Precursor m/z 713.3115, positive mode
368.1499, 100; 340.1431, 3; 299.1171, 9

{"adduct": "[2M+Na]+", "neutral_mass": "345.1601", "formula": "C17H20FN5O2", "smiles": "CC(=O)NCc1cn(C2CCCN(c3ccc(F)cc3C)C2=O)nn1", "instrument": "Bruker timsTOF Pro 2", "collision_energy": "40 eV", "ccs": "245.5"}
